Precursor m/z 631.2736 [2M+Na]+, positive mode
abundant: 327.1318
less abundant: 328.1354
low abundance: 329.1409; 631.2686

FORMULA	C16H20N2O4
INSTRUMENT	Bruker timsTOF Pro 2
COLLISION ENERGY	20 eV
CCS	233.7
